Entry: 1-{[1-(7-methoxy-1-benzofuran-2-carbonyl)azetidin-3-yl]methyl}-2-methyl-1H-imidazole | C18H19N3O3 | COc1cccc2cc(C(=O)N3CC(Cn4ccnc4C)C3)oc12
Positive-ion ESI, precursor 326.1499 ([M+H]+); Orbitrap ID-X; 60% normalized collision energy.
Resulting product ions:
m/z;norm. int.;Ion
82.0648;7;C5H8N+
83.0600;14;C4H7N2+
89.0383;11;C7H5+
91.0539;6;C7H7+
94.0648;5;C6H8N+
95.0601;7;C5H7N2+
96.0679;4;C5H8N2+
117.0332;19;C8H5O+
119.0489;35;C8H7O+
121.0758;6;C7H9N2+
123.0914;23;C7H11N2+
135.0438;6;C8H7O2+
147.0440;4;C9H7O2+
160.0154;3;C9H4O3+
161.0233;3;C9H5O3+
175.0390;100;C10H7O3+
